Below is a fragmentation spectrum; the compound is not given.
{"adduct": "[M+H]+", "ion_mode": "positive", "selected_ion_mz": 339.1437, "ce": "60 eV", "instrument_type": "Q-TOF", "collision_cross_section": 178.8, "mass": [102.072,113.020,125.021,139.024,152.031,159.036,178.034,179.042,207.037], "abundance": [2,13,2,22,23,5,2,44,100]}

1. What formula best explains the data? C16H17F3N4O
2. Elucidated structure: CNCC1CC(F)CN1C(=O)c1ccn(-c2c(F)cccc2F)n1
